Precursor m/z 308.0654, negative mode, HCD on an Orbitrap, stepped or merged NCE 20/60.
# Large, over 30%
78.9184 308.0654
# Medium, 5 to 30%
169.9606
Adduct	[M-H]-
Formula	C15H20BrNO
Smiles	O=C(CCC1CCCCC1)Nc1cccc(Br)c1
